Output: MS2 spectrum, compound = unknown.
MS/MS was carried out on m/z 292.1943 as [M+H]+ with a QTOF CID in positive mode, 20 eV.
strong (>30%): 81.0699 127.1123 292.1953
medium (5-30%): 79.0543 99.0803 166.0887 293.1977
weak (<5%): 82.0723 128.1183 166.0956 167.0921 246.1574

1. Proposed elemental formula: C14H29NO3S
2. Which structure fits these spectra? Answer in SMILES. CCCN(CCS(C)(=O)=O)C1CC(OCC)C1(C)C
